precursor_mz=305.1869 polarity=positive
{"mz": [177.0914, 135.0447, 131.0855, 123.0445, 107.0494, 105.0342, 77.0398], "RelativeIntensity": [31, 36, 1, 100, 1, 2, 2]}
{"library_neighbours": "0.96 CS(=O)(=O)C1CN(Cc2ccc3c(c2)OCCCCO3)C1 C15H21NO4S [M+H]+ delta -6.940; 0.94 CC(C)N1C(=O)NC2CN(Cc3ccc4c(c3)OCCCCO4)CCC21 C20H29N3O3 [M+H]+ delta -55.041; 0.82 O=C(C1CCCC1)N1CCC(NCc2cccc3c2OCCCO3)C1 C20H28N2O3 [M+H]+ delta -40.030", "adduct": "[M+H]+", "candidate_formulas": "C16H29ClO3 (-3.0 ppm), C17H24N2O3 (+3.1 ppm), C11H25N6O2P (+6.5 ppm); 16 CHNOPSFCl formulas within 10 ppm", "formula": "C17H24N2O3", "fragments": "177.0914 C11H13O2+, 135.0447 C8H7O2+, 123.0445 C7H7O2+", "groups": "amide, tertiary amine, benzene ring, pyrrolidine", "smiles": "CC(=O)NC1CCN(Cc2ccc3c(c2)OCCCCO3)C1", "name": "N-{1-[(2,3,4,5-tetrahydro-1,6-benzodioxocin-8-yl)methyl]pyrrolidin-3-yl}acetamide", "instrument": "Bruker timsTOF Pro 2", "collision_energy": "40 eV", "ccs": "176.2"}
